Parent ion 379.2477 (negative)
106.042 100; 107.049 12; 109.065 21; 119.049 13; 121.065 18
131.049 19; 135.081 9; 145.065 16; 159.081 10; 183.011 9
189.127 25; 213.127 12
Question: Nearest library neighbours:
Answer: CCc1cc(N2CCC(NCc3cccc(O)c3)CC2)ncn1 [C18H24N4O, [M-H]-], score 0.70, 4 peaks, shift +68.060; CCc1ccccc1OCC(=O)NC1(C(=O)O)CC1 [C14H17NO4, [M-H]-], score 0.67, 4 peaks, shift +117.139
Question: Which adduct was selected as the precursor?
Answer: [M-H]-
Question: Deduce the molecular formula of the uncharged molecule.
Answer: C22H36O5
Question: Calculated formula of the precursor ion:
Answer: C22H35O5-
Question: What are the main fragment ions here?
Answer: 189.127 C13H17O-; 131.049 C9H7O-; 121.065 C8H9O-; 109.065 C7H9O-; 106.042 C7H6O-
Question: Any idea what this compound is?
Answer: Limaprost
Question: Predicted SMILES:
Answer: CCCCC(C)CC(O)C=CC1C(O)CC(=O)C1CCCCC=CC(=O)O
Question: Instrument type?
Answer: Orbitrap ID-X
Question: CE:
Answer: NCE 60%
